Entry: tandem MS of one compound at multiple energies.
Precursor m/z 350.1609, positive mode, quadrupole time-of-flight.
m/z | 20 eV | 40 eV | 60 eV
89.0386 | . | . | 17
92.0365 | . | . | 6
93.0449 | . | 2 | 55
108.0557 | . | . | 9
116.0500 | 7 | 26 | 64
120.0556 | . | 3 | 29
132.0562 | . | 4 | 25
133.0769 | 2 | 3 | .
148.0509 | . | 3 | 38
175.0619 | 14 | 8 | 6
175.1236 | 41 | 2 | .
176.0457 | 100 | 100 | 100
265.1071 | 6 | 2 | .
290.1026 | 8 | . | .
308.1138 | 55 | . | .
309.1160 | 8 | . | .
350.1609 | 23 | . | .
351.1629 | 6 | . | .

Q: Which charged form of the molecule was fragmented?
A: [M+H]+
Q: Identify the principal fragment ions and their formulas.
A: 308.1138 C16H14N5O2+, 176.0457 C8H6N3O2+, 175.1236 C11H15N2+, 175.0619 C8H7N4O+, 148.0509 C7H6N3O+, 132.0562 C7H6N3+, 120.0556 C6H6N3+, 116.0500 C8H6N+
Q: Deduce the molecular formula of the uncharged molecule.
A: C19H19N5O2
Q: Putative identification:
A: N-[(4-cyanophenyl)methyl]-4-hydroxy-1-methyl-N-(propan-2-yl)-1H-pyrazolo[3,4-b]pyridine-5-carboxamide
Q: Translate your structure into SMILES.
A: CC(C)N(Cc1ccc(C#N)cc1)C(=O)c1cnc2c(cnn2C)c1O
